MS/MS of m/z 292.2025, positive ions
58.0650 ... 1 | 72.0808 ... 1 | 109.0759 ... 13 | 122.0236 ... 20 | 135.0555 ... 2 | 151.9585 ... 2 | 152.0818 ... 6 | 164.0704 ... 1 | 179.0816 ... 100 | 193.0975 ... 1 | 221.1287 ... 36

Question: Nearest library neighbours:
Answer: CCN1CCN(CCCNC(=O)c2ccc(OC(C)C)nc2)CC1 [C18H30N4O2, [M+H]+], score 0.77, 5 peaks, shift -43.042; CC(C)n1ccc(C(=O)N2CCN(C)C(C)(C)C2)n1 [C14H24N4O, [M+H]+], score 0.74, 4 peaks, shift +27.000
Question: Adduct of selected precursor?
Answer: [M+H]+
Question: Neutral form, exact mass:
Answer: 291.1947
Question: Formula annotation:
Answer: C16H25N3O2
Question: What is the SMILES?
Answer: CC(C)Oc1ccc(C(=O)NCC(C)N(C)C2CC2)cn1
Question: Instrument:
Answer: Orbitrap ID-X
Question: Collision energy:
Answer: 30% (normalized)
